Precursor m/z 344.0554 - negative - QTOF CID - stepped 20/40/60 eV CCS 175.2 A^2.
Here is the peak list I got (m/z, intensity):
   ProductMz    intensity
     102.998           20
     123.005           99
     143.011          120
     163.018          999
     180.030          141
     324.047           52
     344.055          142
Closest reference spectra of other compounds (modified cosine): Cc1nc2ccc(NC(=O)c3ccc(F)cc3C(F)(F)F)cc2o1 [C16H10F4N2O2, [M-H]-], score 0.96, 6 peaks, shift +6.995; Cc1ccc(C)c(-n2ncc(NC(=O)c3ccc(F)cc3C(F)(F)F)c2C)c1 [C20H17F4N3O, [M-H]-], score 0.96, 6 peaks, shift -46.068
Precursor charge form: [M-H]-
Possible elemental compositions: C15H11F4NO4 (+0.7 ppm), C10H21Cl2N5S2 (+3.3 ppm), C16H12F5NS (+4.7 ppm), C10H12FN7O4S (-8.3 ppm); 102 CHNOPSFCl formulas within 10 ppm
Best-fit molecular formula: C15H11F4NO4
Annotated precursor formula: C15H10F4NO4-
What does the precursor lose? FH (hydrogen fluoride) to 324.047
Top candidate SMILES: o1c(CNC(=O)c2ccc(F)cc2C(F)(F)F)ccc1C(=O)OC
